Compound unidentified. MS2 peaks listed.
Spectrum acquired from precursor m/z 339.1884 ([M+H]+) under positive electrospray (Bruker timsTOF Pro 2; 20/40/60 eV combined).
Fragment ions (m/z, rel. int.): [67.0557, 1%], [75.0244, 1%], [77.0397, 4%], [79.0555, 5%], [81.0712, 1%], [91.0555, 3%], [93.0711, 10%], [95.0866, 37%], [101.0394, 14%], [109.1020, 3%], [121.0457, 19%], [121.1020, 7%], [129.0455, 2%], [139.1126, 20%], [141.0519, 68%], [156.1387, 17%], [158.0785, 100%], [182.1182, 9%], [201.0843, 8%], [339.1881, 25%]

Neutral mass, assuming [M+H]+: 339.1884 - 1.0073 = 338.1811 Da.
Mass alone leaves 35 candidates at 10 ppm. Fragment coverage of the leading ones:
C11H24F2N8S -0.4 ppm, 73%
C18H24F2N2O2 +1.6 ppm, 99%
C11H21F3N8O +6.2 ppm, 89%
C9H26N10S2 +8.3 ppm, 73%
C14H20F2N8 +9.5 ppm, 83%
C18H24F2N2O2 is favoured by the fragmentation data (+1.6 ppm; RDBE 7).
Peak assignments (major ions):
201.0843 C9H11F2N2O+, loss of C9H14O
182.1182 C10H16NO2+, loss of C8H9F2N
158.0785 C8H10F2N+, loss of C10H15NO2
156.1387 C9H18NO+, loss of C9H7F2NO
141.0519 C8H7F2+, loss of C10H18N2O2
139.1126 C9H15O+, loss of C9H10F2N2O
109.1020 C8H13+, loss of C10H12F2N2O2
95.0866 C7H11+, loss of C11H14F2N2O2
Annotation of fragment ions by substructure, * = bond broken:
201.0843 *NC(=O)NCCc1cc(F)ccc1F
182.1182 *C(=O)NC1CCCC12CCOCC2
158.0785 *NCCc1cc(F)ccc1F
156.1387 *NC1CCCC12CCOCC2
Structure: O=C(NCCc1cc(F)ccc1F)NC1CCCC12CCOCC2 (C18H24F2N2O2).
Note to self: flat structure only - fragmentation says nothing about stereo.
